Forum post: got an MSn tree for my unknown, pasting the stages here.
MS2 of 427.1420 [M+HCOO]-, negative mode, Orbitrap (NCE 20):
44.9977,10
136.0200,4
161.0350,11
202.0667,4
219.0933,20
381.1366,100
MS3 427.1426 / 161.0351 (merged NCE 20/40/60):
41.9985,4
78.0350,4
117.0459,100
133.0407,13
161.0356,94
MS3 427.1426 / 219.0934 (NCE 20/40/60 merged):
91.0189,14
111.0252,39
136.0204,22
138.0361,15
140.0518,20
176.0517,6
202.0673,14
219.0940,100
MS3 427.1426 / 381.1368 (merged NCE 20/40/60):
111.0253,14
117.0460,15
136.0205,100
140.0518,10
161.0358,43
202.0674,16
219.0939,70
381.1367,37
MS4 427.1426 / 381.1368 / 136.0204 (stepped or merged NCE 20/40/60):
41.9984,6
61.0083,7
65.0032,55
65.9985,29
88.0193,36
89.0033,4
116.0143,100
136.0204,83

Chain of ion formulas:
C21H20FN4O5-, minus C13H15FN2O3 gives C8H5N2O2-
C21H20FN4O5-, minus C9H8N2O4 gives C12H12FN2O-
C21H20FN4O5-, minus CH2O2 gives C20H18FN4O3-, minus C13H15N3O2 gives C7H3FNO-
- Determine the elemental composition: C20H19FN4O3
- Annotation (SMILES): O=C(NCC(=O)N1CCC(c2noc3cc(F)ccc23)CC1)c1cccnc1
